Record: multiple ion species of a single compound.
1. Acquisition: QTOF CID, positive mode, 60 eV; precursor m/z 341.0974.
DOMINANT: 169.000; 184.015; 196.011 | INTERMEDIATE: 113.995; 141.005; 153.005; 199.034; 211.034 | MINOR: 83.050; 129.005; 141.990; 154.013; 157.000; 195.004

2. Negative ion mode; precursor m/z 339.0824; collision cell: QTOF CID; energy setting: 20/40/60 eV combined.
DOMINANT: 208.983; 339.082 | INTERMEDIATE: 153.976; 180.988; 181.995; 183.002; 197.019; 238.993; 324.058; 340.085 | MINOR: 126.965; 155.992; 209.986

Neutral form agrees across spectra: 340.0901 from 341.0974 as [M+H]+, 340.0897 from 339.0824 as [M-H]-.
{"formula": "C15H17FN2O4S", "fragments": "from the [M-H]- precursor, 324.058 C14H13FN2O4S-, 238.993 C9H4FN2O3S-, 208.983 C8H2FN2O2S-, 197.019 C8H6FN2OS-, 180.988 C7H2FN2OS-", "smiles": "N(C(=O)COCC1CCOC1)c1nc2c(OC)cc(F)cc2s1"}
